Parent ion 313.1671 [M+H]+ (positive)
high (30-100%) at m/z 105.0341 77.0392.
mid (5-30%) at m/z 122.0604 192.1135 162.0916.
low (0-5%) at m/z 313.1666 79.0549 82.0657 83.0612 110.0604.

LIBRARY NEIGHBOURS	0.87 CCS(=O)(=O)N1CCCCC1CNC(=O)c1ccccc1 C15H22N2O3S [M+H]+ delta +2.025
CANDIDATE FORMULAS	C11H22F2N4O4 (-3.5 ppm), C17H20N4O2 (+3.8 ppm), C12H20F4N4O (+8.0 ppm); 30 CHNOPSFCl formulas within 10 ppm
FORMULA	C17H20N4O2
GROUPS	amide; nitrile; benzene ring
SMILES	c1ccccc1C(=O)NC(C)(C)c1noc(CCCCC#N)n1
INSTRUMENT	Bruker timsTOF Pro 2
COLLISION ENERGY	20/40/60 eV combined
CCS	172.3
